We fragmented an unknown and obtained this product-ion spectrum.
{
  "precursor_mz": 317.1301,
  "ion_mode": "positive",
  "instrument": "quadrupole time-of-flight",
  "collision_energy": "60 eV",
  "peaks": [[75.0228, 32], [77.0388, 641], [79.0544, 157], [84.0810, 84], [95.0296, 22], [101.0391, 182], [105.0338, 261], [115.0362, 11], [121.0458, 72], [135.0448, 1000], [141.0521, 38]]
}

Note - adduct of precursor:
[M+H]+
Neutral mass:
316.1223
Mass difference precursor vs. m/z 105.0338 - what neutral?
C10H13FN2O2
What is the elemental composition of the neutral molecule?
C17H17FN2O3
Write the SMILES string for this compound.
CN(Cc1ccc2c(c1)OCO2)C(C(N)=O)c1ccc(F)cc1
